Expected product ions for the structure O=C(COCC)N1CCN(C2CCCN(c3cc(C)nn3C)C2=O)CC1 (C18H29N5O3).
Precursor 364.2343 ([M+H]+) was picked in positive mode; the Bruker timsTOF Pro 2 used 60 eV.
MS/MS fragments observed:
82.065:12 = C5H8N+
96.082:12 = C6H10N+
98.084:10 = C5H10N2+
122.072:34 = C6H8N3+
137.108:18 = C8H13N2+
149.095:11
151.124:17 = C9H15N2+
164.119:100 = C9H14N3+
Ion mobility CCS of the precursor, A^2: 195.8
